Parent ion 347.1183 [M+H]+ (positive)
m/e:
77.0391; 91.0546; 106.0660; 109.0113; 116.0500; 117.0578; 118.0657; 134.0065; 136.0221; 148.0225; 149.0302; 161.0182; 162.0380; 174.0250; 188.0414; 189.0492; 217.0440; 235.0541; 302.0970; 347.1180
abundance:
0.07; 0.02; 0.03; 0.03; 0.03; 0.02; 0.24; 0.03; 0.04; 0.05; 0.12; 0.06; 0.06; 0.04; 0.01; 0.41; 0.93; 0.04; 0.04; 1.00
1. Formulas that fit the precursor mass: C16H18N4O3S (+3.1 ppm), C15H20ClFN2O4 (+4.2 ppm), C9H23N4O6PS (+9.9 ppm); 89 CHNOPSFCl formulas within 10 ppm
2. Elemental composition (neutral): C16H18N4O3S
3. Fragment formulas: 302.0970 C15H16N3O2S+, 217.0440 C11H9N2OS+, 189.0492 C10H9N2S+, 174.0250 C9H6N2S+, 77.0391 C6H5+
4. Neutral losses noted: CH3NO (formamide (or NH3 + CO)) to 302.0970
5. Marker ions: 77.0391 = phenyl
6. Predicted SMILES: C1C(C(N)=O)OCCN1C(=O)c1csc(N(C)c2ccccc2)n1
7. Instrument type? Bruker timsTOF Pro 2
8. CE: 20/40/60 eV combined
9. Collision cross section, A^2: 176.8
